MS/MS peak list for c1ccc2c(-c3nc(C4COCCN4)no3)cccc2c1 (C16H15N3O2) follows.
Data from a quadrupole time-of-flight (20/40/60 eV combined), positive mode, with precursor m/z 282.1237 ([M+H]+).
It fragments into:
strong (>30%): 86.0608 [C4H8NO+]
medium (5-30%): 155.0502 127.0549 [C10H7+]
CCS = 171.8
